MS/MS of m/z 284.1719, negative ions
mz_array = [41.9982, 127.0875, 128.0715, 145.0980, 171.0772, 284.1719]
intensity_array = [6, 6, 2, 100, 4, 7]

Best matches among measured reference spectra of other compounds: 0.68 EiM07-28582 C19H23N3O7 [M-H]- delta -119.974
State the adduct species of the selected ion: [M-H]-
Formula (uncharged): C12H23N5O3
Assigned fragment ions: 145.0980 C6H13N2O2-; 127.0875 C6H11N2O-; 41.9982 CNO-
Motif-indicating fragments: 41.9982 = cyanate
Deduced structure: CC1(CCCNC(=O)NCCCCC(N)C(=O)O)N=N1
Can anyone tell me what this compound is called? DiZPK
Instrument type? Orbitrap ID-X, MSn scans merged into one pseudo-MS2
CE: NCE 15/20/40/60 merged
